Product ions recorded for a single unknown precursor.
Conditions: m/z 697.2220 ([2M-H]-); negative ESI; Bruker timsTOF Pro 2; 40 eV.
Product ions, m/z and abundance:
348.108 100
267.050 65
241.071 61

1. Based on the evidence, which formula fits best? C16H14F3N5O
2. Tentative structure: Cc1[nH]ccc1C(=O)NC(c1cccc(C(F)(F)F)c1)c1nnc[nH]1
